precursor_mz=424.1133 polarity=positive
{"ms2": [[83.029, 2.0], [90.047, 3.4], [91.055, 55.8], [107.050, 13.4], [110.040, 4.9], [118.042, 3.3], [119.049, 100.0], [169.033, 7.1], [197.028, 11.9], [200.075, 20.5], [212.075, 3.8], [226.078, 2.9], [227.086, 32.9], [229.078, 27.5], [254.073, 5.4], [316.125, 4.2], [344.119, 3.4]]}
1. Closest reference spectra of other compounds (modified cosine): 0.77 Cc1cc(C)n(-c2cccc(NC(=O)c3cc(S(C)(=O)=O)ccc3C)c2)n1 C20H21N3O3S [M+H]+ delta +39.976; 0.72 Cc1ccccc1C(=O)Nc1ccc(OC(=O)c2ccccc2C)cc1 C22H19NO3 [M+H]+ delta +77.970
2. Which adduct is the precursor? [M+H]+
3. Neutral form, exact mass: 423.1053
4. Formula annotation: C22H18FN3O3S
5. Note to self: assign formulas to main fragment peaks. 344.119 C21H15FN3O+, 316.125 C20H15FN3+, 254.073 C14H9FN3O+, 197.028 C9H9O3S+, 119.049 C8H7O+, 91.055 C7H7+
6. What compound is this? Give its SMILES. Cc1ccc(S(C)(=O)=O)cc1C(=O)Nc1ccc(-c2nc3c(F)cccc3[nH]2)cc1
7. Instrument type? Bruker timsTOF Pro 2
8. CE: 60 eV
9. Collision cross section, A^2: 192.7
